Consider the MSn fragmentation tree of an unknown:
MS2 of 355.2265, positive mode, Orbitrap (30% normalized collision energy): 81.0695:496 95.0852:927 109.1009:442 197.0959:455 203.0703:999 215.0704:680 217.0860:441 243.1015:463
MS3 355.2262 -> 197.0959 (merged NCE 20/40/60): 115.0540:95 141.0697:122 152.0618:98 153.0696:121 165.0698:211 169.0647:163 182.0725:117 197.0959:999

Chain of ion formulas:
C23H31O3+ -(C9H18O2)-> C14H13O+
Selected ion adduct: [M+H-2H2O]+. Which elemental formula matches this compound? C23H34O5. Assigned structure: C1c2cccc(OCC(=O)O)c2CC2CC(O)C(CCC(O)CCCCC)C12. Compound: Treprostinil.
